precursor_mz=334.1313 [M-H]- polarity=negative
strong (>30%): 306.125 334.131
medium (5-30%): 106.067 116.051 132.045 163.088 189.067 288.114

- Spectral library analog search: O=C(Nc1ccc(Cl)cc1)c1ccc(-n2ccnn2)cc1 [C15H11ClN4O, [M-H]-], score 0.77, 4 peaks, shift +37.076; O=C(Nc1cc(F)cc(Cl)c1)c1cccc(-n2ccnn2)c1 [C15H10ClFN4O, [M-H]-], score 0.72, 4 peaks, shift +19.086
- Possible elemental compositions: C18H17N5O2 (+1.0 ppm), C18H25NOS2 (+2.4 ppm), C12H25ClF3N3S (-7.2 ppm), C14H23ClFN3O3 (-7.8 ppm), C16H16F3N5 (+8.3 ppm); 49 CHNOPSFCl formulas within 10 ppm
- Identify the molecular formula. C18H17N5O2
- State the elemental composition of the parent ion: C18H16N5O2-
- Predicted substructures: amide, benzene ring
- Which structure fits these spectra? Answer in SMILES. CNC(=O)c1ccc(NC(=O)c2cccc(-n3ccnn3)c2)c(C)c1
- Which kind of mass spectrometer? Bruker timsTOF Pro 2
- Collision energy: 20/40/60 eV combined
- Collision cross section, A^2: 187.9
